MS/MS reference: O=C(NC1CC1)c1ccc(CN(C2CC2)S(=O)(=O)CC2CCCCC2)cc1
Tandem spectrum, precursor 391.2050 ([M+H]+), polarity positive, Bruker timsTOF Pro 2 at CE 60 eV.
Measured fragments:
116.050:999 117.061:162 143.074:137 89.039:130 127.055:126 144.081:105 115.055:100 172.076:63 144.045:62 90.047:60 91.055:49 129.060:46 130.065:37 105.034:25 77.039:22 142.066:21
